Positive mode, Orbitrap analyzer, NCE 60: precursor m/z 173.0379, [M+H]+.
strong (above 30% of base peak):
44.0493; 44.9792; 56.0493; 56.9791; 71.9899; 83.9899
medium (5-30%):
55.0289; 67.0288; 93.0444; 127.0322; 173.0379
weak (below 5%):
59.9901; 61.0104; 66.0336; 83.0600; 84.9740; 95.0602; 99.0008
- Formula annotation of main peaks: 127.0322 C5H7N2S+, 99.0008 C3H3N2S+, 83.9899 C3H2NS+, 44.0493 C2H6N+
- In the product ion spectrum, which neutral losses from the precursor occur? CH2O2 (formic acid (or H2O + CO)) to 127.0322
- Which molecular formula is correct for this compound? C6H8N2O2S
- Degree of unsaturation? 4
- Functional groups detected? carboxylic acid, thiazole
- Structure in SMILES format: CCNc1nc(C(=O)O)cs1
